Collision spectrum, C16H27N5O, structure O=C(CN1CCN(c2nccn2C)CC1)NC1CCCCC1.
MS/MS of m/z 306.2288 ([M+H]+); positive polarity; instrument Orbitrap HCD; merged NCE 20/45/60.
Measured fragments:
MINOR [0-5%]: 70.0649 [C4H8N+] 80.0492 [C5H6N+] 110.0710 [C5H8N3+]. MODERATE [5-30%]: 82.0649 [C5H8N+] 122.0711 [C6H8N3+] 124.0867 [C6H10N3+]. MAJOR [30-100%]: 98.0711 [C4H8N3+] 179.1293 [C9H15N4+] 306.2289 [C16H28N5O+].
